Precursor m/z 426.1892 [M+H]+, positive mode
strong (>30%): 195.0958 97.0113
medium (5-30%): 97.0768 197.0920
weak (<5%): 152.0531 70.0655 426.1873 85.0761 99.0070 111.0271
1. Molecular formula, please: C20H31N3O3S2
2. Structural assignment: O=C(CN1CCN(Cc2ccsc2)CC1)N(C1CCCC1)C1CCS(=O)(=O)C1
3. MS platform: Bruker timsTOF Pro 2
4. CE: 40 eV
5. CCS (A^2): 199.1
